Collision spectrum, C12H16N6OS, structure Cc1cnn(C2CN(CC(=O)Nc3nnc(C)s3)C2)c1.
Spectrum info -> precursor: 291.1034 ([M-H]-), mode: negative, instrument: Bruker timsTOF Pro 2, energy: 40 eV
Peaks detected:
No.,peak_mz,relative abundance,label
1,110.0357,100,
2,114.0133,26,C3H4N3S-
3,183.0347,9,C6H7N4OS-
4,218.1040,25,
